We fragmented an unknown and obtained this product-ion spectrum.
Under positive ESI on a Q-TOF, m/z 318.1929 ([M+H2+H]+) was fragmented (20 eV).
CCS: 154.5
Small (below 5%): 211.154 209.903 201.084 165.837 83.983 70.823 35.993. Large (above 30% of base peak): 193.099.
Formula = C16H21N5O2
Name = N-{[(1R,2R,4S)-2-hydroxy-4-(4-methyl-4H-1,2,4-triazol-3-yl)cyclopentyl]methyl}-5-methylpyridine-3-carboxamide
Smiles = C(=O)(NCC1CC(c2nncn2C)CC1O)c1cncc(C)c1
